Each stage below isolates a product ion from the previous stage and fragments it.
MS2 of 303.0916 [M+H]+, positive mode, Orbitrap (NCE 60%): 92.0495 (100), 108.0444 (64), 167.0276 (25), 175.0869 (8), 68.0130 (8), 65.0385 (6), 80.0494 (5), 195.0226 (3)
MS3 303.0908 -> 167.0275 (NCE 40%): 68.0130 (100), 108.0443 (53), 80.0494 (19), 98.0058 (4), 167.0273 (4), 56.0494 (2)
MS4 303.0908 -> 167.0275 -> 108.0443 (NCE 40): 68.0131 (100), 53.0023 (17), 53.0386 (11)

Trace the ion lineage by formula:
C14H15N4O2S+ -(C7H8N2O)-> C7H7N2OS+ -(CHNS)-> C6H6NO+
Candidate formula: C14H14N4O2S. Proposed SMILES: O=C(CC1CSc2nccc(=O)n21)NCc1cccnc1.
